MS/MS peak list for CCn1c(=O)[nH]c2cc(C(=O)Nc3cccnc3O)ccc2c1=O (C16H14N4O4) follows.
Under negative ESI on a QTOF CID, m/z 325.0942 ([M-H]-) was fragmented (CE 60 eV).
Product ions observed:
135.020 100
115.031 77
189.068 18
143.025 17
188.060 10
211.054 3
188.055 3
187.052 2
